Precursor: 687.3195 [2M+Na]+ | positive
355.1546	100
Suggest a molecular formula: C17H21FN4O2
MS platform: Bruker timsTOF Pro 2
Which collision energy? 20 eV
CCS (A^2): 252.9
